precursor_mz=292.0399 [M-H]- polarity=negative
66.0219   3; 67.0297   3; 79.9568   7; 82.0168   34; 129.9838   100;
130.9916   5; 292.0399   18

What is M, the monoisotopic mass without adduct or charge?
293.0470
Candidate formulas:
C12H11N3O4S (+0.5 ppm), C15H8ClN5 (+1.2 ppm), C9H15ClF3NO2S (+2.6 ppm), C15H7F4NO (+2.7 ppm), C8H18F2NO2PS2 (-4.4 ppm); 30 CHNOPSFCl formulas within 5 ppm
Identify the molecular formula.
C12H11N3O4S
Best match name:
1-(1H-imidazole-4-sulfonyl)-2,3-dihydro-1H-indole-5-carboxylic acid
Resolved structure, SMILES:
O=C(O)c1ccc2c(c1)CCN2S(=O)(=O)c1cnc[nH]1
MS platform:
Orbitrap ID-X
Which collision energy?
NCE 30
